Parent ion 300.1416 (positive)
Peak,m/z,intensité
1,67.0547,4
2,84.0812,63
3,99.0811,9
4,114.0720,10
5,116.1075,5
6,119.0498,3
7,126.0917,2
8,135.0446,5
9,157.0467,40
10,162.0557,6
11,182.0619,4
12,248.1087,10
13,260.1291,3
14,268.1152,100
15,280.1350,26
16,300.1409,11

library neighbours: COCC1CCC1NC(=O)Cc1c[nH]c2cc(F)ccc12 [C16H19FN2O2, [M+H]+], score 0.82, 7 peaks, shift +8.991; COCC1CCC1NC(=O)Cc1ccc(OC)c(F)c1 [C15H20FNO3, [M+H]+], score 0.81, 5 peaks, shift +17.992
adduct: [M+H]+
neutral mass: 299.1333
candidate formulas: C10H23ClFN5S (-1.2 ppm), C15H19F2NO3 (+3.4 ppm), C12H24Cl2FN3 (+4.0 ppm), C12H26ClNO3S (+7.1 ppm); 26 CHNOPSFCl formulas within 10 ppm
formula: C15H19F2NO3
neutral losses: CH4O (methanol) to 268.1152
smiles: COCC1CCC1NC(=O)Cc1ccccc1OC(F)F
instrument: Bruker timsTOF Pro 2
collision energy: 20 eV
ccs: 159.9
